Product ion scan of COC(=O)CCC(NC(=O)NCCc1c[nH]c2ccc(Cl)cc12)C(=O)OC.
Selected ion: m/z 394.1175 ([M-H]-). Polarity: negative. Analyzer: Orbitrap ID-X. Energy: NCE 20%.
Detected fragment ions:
strong (>30%): 153.029 [C6H5N2O3-] 185.055 [C7H9N2O4-] 188.081 219.031
medium (5-30%): 99.019 [C3H3N2O2-] 276.052 [C13H11ClN3O2-] 288.053 [C14H11ClN3O2-]
